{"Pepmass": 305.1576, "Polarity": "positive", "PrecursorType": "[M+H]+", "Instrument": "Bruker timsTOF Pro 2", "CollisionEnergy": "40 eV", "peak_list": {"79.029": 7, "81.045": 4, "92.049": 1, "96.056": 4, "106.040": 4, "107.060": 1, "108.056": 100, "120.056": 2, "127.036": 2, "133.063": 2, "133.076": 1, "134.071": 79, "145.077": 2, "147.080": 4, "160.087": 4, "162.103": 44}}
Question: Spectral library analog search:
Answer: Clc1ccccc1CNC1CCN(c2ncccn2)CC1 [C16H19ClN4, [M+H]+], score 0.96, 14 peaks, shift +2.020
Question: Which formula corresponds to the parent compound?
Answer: C16H18F2N4
Question: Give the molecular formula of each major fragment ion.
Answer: 162.103 C9H12N3+, 134.071 C7H8N3+, 108.056 C5H6N3+, 106.040 C5H4N3+, 79.029 C4H3N2+
Question: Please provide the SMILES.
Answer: Fc1ccc(F)c(CNC2CCN(c3ncccn3)CC2)c1
